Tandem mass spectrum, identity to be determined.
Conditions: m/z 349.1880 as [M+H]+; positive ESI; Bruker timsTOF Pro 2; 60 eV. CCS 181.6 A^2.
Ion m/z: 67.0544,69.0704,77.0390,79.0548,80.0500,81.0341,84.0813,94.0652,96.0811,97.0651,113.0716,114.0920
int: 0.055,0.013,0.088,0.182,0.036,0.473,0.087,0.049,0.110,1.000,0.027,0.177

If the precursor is [M+H]+, then M = 349.1880 - 1.0073 = 348.1807 Da.
Accurate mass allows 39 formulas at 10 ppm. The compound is C17H24N4O4 (+2.8 ppm, 8 rings plus double bonds).
What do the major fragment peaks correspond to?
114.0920 C6H12NO+, loss of C11H13N3O3
97.0651 C6H9O+, loss of C11H16N4O3
96.0811 C6H10N+, loss of C11H15N3O4
81.0341 C5H5O+, loss of C12H20N4O3
79.0548 C6H7+, loss of C11H18N4O4
Assign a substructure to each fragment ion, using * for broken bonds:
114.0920 *NC(*)C1CCOCC1
97.0651 *C(*)C1CCOCC1
81.0341 *Cc1ccoc1
Top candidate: 3-[(furan-3-yl)methyl]-1-[(oxan-4-yl)[3-(propan-2-yl)-1,2,4-oxadiazol-5-yl]methyl]urea, C17H24N4O4, SMILES CC(C)c1noc(C(NC(=O)NCc2ccoc2)C2CCOCC2)n1
